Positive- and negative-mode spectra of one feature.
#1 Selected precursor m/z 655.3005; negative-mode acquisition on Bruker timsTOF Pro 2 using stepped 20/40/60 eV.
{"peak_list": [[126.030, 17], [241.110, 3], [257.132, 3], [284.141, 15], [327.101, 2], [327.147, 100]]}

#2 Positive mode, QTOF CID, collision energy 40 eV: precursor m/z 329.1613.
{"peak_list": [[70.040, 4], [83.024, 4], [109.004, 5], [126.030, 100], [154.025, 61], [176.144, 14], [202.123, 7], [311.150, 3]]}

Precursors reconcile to 328.1539 from 655.3005 as [2M-H]-; 328.1540 from 329.1613 as [M+H]+.
{"formula": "C17H20N4O3", "fragments": "from the [2M-H]- precursor, 327.147 C17H19N4O3-; 284.141 C16H18N3O2-; 126.030 C4H4N3O2-", "smiles": "Nc1c(C(=O)Nc2cccc(C3CCCCC3)c2)[nH]c(=O)[nH]c1=O"}
